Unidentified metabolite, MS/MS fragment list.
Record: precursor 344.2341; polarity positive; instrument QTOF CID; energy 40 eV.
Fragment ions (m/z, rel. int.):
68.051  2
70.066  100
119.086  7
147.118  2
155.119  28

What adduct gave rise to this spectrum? [M+H]+. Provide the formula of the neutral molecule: C20H29N3O2. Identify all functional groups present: amide, urea, benzene ring, pyrrolidine. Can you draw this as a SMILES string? Cc1ccc(CC(C)NC(=O)N2CCCC2C(=O)NC2CC2)c(C)c1.
